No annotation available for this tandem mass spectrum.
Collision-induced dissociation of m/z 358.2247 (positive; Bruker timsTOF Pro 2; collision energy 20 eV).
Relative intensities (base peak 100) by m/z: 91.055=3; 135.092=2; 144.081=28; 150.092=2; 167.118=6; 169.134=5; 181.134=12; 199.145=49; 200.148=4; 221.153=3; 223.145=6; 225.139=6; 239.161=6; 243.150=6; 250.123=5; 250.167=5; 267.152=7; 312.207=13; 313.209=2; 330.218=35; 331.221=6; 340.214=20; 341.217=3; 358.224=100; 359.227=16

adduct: [M+H]+
neutral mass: 357.2165
precursor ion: C19H28N5O2+
fragments: 340.214 C19H26N5O+; 250.167 C12H20N5O+; 199.145 C10H19N2O2+; 181.134 C10H17N2O+; 169.134 C9H17N2O+; 167.118 C9H15N2O+; 91.055 C7H7+
neutral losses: H2O (water) to 340.214
diagnostic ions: 91.055 = benzyl/tropylium
formula: C19H27N5O2
rdbe: 9
groups: amide, alcohol, tertiary amine, benzene ring, piperidine
smiles: c1cccc(Cn2nncc2CN2CCCC(O)(CC(=O)N(C)C)C2)c1
name: 2-{1-[(1-benzyl-1H-1,2,3-triazol-5-yl)methyl]-3-hydroxypiperidin-3-yl}-N,N-dimethylacetamide
